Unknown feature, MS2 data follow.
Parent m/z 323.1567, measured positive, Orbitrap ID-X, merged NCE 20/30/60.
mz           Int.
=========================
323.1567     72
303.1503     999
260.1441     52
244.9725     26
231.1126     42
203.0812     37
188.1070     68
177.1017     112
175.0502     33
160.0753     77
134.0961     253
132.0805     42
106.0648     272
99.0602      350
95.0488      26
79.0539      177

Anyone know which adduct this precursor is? [M+H]+. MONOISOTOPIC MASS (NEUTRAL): 322.1493. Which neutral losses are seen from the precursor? FH (hydrogen fluoride) to 303.1503. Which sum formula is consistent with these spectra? C17H20F2N2O2. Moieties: amide, benzene ring. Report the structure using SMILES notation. NC(=O)c1cccc2c1CCCN2C(=O)C1CCC(F)(F)CC1.
